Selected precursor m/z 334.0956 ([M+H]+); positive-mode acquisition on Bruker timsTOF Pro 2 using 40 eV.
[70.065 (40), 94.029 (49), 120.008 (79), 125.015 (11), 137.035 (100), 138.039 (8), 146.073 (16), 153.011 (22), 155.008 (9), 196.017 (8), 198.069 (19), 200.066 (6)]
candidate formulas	C16H16ClN3O3 (+0.9 ppm), C13H17ClFN3O4 (-2.5 ppm), C8H14F3N5O6 (-3.9 ppm), C11H25Cl2N3S2 (+4.9 ppm), C15H13F2N5S (+7.1 ppm); 73 CHNOPSFCl formulas within 10 ppm
formula	C16H16ClN3O3
diagnostic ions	125.015 = chlorobenzyl, 70.065 = pyrrolinium (proline/pyrrolidine immonium)
smiles	NC(=O)c1c[nH]c(C(=O)N2CCC(Oc3cccc(Cl)c3)C2)c1
